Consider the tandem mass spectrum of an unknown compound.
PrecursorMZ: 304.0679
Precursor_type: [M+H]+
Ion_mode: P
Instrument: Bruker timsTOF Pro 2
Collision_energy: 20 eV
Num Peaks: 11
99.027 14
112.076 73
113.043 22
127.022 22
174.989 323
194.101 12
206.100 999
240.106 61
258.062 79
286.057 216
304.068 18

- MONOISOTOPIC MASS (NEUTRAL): 303.0599
- Determine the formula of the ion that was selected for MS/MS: C12H18NO4S2+
- Based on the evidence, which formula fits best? C12H17NO4S2
- Structure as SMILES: CCc1ccc(S(=O)(=O)N2CC(C)C(C(=O)O)C2)s1
